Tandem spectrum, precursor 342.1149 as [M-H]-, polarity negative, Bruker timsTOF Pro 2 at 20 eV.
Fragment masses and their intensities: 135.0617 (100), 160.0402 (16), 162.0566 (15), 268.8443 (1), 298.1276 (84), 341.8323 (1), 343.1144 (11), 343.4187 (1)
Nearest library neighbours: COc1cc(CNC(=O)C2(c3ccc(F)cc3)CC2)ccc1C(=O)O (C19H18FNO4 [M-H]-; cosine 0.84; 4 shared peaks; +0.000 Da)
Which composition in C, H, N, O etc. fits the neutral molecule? C19H18FNO4
Annotate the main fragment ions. 298.1276 C18H17FNO2-, 160.0402 C9H6NO2-, 135.0617 C9H8F-
Structure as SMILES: COc1cc(CNC(=O)C2(c3cccc(F)c3)CC2)ccc1C(=O)O
